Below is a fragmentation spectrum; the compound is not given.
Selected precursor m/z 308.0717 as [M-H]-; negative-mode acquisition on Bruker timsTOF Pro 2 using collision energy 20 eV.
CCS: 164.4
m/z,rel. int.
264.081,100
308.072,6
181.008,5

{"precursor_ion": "C13H14N3O4S-", "formula": "C13H15N3O4S", "groups": "carboxylic acid; nitrile; sulfonamide; pyridine; pyrrolidine", "smiles": "Cc1ncc(S(=O)(=O)N2CC(C)C(C(=O)O)C2)cc1C#N", "name": "rac-(3R,4R)-1-[(5-cyano-6-methylpyridin-3-yl)sulfonyl]-4-methylpyrrolidine-3-carboxylic acid"}
